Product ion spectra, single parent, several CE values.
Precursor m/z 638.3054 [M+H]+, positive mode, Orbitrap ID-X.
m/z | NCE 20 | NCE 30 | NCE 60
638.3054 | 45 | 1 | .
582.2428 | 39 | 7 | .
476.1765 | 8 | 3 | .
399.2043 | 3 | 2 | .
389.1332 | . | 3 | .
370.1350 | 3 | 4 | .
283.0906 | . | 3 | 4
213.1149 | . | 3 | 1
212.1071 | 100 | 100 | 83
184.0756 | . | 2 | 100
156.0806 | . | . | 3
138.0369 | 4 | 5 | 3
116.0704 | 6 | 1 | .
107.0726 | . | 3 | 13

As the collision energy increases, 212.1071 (C14H14NO+) gives way to 184.0756 (C12H10NO+) as the dominant ion.
- Determine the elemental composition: C38H43N3O4S
- Class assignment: Organoheterocyclic compounds > Pyridines and derivatives > Phenylpyridines
- Report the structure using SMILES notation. n1cc(-c2ccc(Cn3c(CC(C)(C)C(=O)O)c(SC(C)(C)C)c4cc(OCc5ccc(C)cn5)ccc43)cc2)ccc1OCC
- Identified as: Fiboflapon
